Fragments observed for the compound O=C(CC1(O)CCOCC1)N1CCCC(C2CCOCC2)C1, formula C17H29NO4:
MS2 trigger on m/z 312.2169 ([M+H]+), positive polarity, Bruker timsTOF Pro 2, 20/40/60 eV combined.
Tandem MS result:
strong (>30%): 196.134 [C11H18NO2+] 276.197 [C17H26NO2+] 294.207 [C17H28NO3+]
medium (5-30%): 112.076 [C6H10NO+] 152.108 [C9H14NO+] 168.139 [C10H18NO+] 264.197 [C16H26NO2+] 312.217 [C17H30NO4+]
